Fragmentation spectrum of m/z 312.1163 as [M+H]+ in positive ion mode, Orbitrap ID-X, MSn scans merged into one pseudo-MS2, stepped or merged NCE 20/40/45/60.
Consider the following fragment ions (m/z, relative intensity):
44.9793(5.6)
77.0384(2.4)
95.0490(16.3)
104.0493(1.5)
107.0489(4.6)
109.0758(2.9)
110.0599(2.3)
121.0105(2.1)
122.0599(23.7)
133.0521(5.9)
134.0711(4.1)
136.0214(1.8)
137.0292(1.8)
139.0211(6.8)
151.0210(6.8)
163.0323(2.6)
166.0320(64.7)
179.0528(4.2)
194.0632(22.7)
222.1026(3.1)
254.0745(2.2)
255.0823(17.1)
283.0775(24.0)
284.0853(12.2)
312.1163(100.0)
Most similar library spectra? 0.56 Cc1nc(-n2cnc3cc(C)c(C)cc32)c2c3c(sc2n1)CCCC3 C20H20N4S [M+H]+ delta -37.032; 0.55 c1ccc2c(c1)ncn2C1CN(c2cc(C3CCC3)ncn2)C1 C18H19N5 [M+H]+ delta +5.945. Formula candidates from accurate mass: C17H17N3OS (-0.7 ppm), C11H16F3N3O4 (-0.9 ppm), C13H20ClF2NO3 (-3.1 ppm), C12H17F4N3S (+3.5 ppm), C10H14FN9S (+4.3 ppm); 19 CHNOPSFCl formulas within 5 ppm. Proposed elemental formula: C17H17N3OS. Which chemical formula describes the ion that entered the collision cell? C17H18N3OS+. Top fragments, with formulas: 284.0853 C15H14N3OS+; 283.0775 C15H13N3OS+; 107.0489 C7H7O+; 95.0490 C6H7O+. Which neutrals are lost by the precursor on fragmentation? C2H4 (ethylene) to 284.0853. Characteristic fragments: 77.0384 = phenyl. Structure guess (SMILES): c1cc(OCC)ccc1-c1csc(Nc2cc(C)ccn2)n1.
